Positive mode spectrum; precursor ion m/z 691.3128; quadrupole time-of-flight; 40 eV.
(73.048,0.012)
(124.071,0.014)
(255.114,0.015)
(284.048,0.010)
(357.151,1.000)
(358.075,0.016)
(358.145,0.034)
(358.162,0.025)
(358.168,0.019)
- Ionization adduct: [2M+Na]+
- Based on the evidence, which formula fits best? C14H21F3N4O2
